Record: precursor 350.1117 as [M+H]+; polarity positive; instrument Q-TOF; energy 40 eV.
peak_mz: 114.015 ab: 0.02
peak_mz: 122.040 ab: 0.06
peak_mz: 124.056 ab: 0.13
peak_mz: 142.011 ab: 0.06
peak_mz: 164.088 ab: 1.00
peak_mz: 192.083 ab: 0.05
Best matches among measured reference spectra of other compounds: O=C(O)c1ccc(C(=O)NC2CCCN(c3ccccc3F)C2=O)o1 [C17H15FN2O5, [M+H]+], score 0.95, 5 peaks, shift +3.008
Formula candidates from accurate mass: C17H14F3N3O2 (+1.8 ppm), C14H15N5O6 (+6.3 ppm), C12H15N9O2S (-7.2 ppm), C16H16FN3O5 (-8.5 ppm); 88 CHNOPSFCl formulas within 10 ppm
What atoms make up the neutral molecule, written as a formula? C17H14F3N3O2
Fragment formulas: 122.040 C7H5FN+
Enter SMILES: O=C(NC1CCCN(c2ccccc2F)C1=O)c1ncc(F)cc1F
